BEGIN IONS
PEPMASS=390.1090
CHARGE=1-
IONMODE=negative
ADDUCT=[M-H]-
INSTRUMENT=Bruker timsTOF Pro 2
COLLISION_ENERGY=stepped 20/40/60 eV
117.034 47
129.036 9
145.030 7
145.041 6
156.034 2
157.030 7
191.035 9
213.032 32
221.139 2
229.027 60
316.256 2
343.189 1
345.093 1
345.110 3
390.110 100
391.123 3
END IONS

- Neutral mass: 391.1168
- Best-matching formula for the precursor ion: C21H16N3O5-
- Main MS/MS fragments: 213.032 C11H5N2O3-, 157.030 C10H5O2-, 145.030 C9H5O2-, 129.036 C9H5O-, 117.034 C8H5O-
- Identify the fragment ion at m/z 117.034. C8H5O-
- What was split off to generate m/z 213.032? C10H11NO2
- Give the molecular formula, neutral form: C21H17N3O5
- Double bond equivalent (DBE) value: 15
- Which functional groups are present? amide; benzene ring
- Propose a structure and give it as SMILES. CCCOc1ccc(-c2nonc2NC(=O)c2cc3ccccc3oc2=O)cc1
